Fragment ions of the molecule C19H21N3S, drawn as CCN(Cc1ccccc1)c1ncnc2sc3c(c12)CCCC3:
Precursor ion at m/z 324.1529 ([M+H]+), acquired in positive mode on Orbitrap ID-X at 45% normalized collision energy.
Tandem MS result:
#	Mass	int	ion
1	91.054	100	C7H7+
2	179.064	10
3	188.053	4
4	204.059	6	C10H10N3S+
5	205.067	5	C10H11N3S+
6	207.095	6
7	218.075	6	C11H12N3S+
8	232.091	60	C12H14N3S+
9	233.099	22	C12H15N3S+
10	324.153	24	C19H22N3S+
